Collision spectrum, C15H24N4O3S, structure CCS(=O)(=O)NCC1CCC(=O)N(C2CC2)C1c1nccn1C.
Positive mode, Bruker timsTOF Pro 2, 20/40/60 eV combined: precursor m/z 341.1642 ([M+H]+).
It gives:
strong (>30%): 341.165 284.107 163.088 220.145 133.077
medium (5-30%): 121.077 135.092 150.093 175.088 232.145 147.092 83.061 162.104 192.113 95.061 120.068
weak (<5%): 193.098 191.106 190.098 118.053
CCS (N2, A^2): 173.3
